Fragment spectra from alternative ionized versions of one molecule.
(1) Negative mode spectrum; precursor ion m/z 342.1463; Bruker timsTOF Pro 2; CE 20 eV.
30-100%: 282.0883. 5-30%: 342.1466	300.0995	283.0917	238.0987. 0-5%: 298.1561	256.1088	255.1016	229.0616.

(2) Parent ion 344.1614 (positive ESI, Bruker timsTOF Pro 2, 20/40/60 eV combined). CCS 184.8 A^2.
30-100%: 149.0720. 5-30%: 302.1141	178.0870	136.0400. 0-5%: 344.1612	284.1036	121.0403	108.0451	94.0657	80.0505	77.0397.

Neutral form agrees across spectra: 343.1536 from 342.1463 as [M-H]-; 343.1541 from 344.1614 as [M+H]+.
Suggest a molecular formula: C18H21N3O4. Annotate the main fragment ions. from the [M+H]+ precursor, 302.1141 C15H16N3O4+, 178.0870 C10H12NO2+, 149.0720 C8H9N2O+, 136.0400 C7H6NO2+, 108.0451 C6H6NO+. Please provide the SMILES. CC(C)Oc1ccc(C(=O)O)cc1NC(=O)c1n[nH]c2c1CCCC2.
